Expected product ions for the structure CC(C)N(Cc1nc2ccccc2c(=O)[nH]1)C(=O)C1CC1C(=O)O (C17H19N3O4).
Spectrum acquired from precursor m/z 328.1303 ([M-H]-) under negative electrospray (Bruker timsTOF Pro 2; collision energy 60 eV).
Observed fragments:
{116.0373, 0.278}
{144.0335, 0.261} [C8H4N2O-]
{145.0407, 1.000} [C8H5N2O-]
{157.0402, 0.070} [C9H5N2O-]
{158.0489, 0.991} [C9H6N2O-]
{159.0565, 0.383} [C9H7N2O-]
{170.0356, 0.193} [C9H4N3O-]
{172.0511, 0.188} [C9H6N3O-]
{174.0673, 0.271} [C9H8N3O-]
{182.0475, 0.083}
{197.0717, 0.079} [C12H9N2O-]
{216.1146, 0.252} [C12H14N3O-]
Ion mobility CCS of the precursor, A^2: 174.9
